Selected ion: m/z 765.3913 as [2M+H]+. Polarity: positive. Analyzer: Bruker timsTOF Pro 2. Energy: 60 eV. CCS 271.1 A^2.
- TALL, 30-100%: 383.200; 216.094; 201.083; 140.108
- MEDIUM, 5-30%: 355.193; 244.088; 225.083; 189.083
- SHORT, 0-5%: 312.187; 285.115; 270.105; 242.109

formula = C20H23FN6O
precursor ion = C40H47F2N12O2+
fragments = 244.088 C13H11FN3O+
smiles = CC(C)CCn1cc(C(=O)N2CCc3c(ncn3-c3ccc(F)cc3)C2)nn1
